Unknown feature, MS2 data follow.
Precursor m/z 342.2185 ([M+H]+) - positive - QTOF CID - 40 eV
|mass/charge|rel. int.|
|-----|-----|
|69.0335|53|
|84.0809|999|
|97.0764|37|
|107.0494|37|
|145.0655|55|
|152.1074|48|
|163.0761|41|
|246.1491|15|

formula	C20H27N3O2
smiles	CCc1nccn1C1CCCN(C(=O)CCCOc2ccccc2)C1
